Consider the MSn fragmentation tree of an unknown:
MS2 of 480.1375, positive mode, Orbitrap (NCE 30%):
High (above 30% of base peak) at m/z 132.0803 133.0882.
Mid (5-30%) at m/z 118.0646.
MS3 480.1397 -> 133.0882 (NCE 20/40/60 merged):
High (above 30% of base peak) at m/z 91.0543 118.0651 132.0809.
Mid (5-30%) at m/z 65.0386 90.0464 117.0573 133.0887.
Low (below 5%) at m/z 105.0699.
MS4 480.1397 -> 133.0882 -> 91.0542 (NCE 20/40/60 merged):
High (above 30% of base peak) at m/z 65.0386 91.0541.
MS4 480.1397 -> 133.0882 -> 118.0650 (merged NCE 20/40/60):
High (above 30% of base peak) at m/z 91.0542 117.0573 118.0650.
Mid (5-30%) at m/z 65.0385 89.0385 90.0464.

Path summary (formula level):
C25H23FN3O4S+ -(C16H12FN2O4S)-> C9H11N+ -(C2H4N)-> C7H7+
C25H23FN3O4S+ -(C16H12FN2O4S)-> C9H11N+ -(CH3)-> C8H8N+
1. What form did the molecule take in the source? [M+H]+
2. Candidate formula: C25H22FN3O4S
3. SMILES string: CC1Cc2ccccc2N1S(=O)(=O)c1ccc(F)c(C(=O)Nc2ccc3c(c2)CCC(=O)N3)c1
